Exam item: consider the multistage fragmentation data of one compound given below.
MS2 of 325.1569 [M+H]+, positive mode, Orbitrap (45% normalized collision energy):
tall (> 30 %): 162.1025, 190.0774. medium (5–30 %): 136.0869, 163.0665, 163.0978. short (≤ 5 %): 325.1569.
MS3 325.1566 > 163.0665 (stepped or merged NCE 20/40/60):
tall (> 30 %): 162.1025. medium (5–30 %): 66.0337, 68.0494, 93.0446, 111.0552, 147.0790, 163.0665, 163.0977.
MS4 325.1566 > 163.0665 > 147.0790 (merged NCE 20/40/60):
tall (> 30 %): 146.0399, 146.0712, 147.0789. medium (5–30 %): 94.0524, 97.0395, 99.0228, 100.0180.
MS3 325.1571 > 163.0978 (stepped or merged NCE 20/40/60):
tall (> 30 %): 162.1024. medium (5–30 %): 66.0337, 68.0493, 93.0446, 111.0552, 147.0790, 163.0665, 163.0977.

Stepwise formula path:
C17H18FN6+ -(C9H7FN2)-> C8H11N4+
{"formula": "C17H17FN6", "smiles": "Cc1ccnc(N2CCN(c3ncnc4cc(F)ccc34)CC2)n1"}
